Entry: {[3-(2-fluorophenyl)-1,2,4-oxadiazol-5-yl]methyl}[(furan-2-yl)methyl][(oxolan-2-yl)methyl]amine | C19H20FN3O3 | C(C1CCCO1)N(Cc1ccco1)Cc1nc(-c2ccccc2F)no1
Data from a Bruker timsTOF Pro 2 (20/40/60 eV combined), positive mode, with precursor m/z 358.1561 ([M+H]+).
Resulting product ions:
{"peakList": [[81.034, 90], [112.076, 2], [114.092, 3], [194.119, 100], [358.157, 3]]}
